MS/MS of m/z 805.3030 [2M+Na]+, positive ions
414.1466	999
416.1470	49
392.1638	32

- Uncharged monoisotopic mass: 391.1566
- what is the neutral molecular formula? C19H25N3O4S
- Contained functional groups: amide, sulfonamide, benzene ring, piperidine
- Give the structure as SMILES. O=S(=O)(NCc1cc(C(C)C)no1)C1CCCN(C(=O)c2ccccc2)C1
- Instrument: Bruker timsTOF Pro 2
- Which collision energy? 40 eV
- CCS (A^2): 270.4
